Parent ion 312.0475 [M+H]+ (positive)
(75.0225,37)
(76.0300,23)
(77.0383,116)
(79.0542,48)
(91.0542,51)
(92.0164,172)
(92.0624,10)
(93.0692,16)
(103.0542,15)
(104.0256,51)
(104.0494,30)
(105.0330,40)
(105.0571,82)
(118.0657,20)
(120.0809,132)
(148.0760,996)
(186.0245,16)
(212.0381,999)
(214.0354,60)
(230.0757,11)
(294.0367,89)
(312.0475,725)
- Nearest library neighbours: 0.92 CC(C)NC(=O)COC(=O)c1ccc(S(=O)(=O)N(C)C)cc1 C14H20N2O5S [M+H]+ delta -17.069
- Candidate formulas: C20H9NOS (-0.8 ppm), C12H13N3O3S2 (+1.3 ppm), C9H14FN3O4S2 (-2.4 ppm), C10H10FN7S2 (-6.7 ppm), C16H9NO6 (-8.9 ppm); 71 CHNOPSFCl formulas within 10 ppm
- Elemental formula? C12H13N3O3S2
- Major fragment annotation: 294.0367 C12H12N3O2S2+, 212.0381 C9H10NO3S+, 92.0164 C2H6NOS+, 79.0542 C6H7+, 77.0383 C6H5+
- Losses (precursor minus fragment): H2O (water) to 294.0367
- Canonical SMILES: CN(C)S(=O)(=O)c1ccc(C(=O)Nc2nccs2)cc1
- MS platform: Bruker timsTOF Pro 2
- Energy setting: stepped 20/40/60 eV
- CCS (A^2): 174.2
